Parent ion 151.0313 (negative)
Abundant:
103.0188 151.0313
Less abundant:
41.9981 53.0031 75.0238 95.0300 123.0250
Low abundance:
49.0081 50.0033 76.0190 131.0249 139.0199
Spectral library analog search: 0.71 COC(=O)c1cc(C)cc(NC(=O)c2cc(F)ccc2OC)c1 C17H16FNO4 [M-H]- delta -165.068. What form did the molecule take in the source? [M-H]-. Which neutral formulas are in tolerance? C7H5FN2O (-0.1 ppm), C9H9Cl (-4.6 ppm). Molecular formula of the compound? C7H5FN2O. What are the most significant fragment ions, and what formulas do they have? 41.9981 CNO-. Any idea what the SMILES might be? O=c1[nH][nH]c2cc(F)ccc12. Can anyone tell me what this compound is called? 6-Fluoro-1H-indazol-3(2H)-one. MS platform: Orbitrap ID-X, MSn scans merged into one pseudo-MS2. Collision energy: stepped or merged NCE 20/30/40/60.
